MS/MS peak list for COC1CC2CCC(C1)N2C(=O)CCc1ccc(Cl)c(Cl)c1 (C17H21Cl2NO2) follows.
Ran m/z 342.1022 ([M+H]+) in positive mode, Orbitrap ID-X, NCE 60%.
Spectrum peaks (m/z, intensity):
45.0333 48
59.0489 36
60.0442 60
67.0539 410
68.0492 999
73.0645 43
81.0696 93
82.0648 43
84.0805 401
91.0539 481
93.0696 327
95.0489 155
108.0805 89
110.0962 124
123.0802 144
137.0151 83
142.1224 36
158.9761 296
172.9919 385
